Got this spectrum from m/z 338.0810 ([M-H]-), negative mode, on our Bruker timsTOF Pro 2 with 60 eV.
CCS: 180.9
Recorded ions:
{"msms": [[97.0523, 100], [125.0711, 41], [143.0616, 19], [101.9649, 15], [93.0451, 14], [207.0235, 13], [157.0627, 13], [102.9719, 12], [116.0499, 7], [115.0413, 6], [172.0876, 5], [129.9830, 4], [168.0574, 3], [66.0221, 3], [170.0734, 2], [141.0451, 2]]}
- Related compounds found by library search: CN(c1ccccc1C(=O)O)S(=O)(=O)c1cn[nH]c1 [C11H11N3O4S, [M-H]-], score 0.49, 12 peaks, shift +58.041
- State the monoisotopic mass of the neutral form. 339.0889
- Neutral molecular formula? C14H17N3O5S
- What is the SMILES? COCCn1cc(S(=O)(=O)N(C)c2ccccc2C(=O)O)cn1
